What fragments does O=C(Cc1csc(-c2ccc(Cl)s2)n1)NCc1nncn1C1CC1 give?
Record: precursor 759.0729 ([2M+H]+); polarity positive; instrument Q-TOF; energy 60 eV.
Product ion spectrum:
	110.0732 Th / 5
	122.0709 Th / 5
	122.0742 Th / 6
	139.0985 Th / 100
	140.0965 Th / 4
	147.0679 Th / 4
